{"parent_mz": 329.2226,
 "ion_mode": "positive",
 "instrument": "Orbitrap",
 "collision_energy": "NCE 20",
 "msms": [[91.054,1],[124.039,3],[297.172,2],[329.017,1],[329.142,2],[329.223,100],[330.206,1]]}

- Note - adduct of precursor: [M+H]+
- Molecular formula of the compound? C20H28N2O2
- Assigned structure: CC(C)(C)C1COC(c2cccc(C3=NC(C(C)(C)C)CO3)c2)=N1
